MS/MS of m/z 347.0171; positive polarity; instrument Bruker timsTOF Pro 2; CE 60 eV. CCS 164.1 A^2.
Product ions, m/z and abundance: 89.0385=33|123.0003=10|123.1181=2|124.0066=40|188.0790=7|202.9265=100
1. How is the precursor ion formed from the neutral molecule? [M+H]+
2. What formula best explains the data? C13H16BrClN2O2
3. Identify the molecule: (2R,3S)-4-[(2-bromo-4-chlorophenyl)methyl]-2-methylmorpholine-3-carboxamide
4. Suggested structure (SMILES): c1cc(CN2CCOC(C)C2C(N)=O)c(Br)cc1Cl
